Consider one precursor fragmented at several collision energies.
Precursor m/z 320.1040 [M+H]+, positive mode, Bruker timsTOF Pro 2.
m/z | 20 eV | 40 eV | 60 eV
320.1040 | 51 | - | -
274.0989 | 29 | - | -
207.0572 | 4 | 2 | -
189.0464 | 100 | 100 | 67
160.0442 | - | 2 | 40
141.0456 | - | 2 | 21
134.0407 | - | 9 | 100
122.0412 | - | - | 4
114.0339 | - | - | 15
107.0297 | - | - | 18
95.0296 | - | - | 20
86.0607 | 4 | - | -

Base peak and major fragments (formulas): 274.0989 C14H13FN3O2+; 189.0464 C10H6FN2O+; 160.0442 C9H5FN2+; 95.0296 C6H4F+. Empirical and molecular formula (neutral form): C15H14FN3O4. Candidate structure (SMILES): O=C(O)C1CN(C(=O)c2ccn(-c3ccccc3F)n2)CCO1. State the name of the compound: 4-[1-(2-fluorophenyl)-1H-pyrazole-3-carbonyl]morpholine-2-carboxylic acid.
